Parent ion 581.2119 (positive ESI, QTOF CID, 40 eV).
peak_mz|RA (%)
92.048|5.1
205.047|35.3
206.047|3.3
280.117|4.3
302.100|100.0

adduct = [2M+Na]+
formula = C14H17NO5
fragments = 302.100 C14H17NNaO5+; 206.047 C10H8NO4+; 92.048 C4H7NNa+
smiles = COc1ccccc1OCC(=O)NC1(C(=O)O)CCC1
